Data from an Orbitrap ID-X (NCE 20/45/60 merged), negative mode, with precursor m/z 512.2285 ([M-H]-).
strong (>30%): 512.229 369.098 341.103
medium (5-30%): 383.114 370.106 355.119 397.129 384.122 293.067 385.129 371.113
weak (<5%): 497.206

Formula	C29H31N5O4
Smiles	COc1cc2c(Nc3ccc(NC(=O)c4ccccc4)cc3)ncnc2cc1OCCCN1CCOCC1
